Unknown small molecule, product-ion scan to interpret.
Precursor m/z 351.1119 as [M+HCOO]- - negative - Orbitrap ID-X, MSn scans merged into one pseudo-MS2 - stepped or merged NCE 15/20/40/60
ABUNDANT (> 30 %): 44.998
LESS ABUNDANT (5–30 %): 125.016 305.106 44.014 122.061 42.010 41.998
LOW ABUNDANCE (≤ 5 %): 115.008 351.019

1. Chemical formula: C16H19ClN2O2
2. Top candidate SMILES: Cn1cccc1C(O)CCNC(=O)Cc1ccccc1Cl
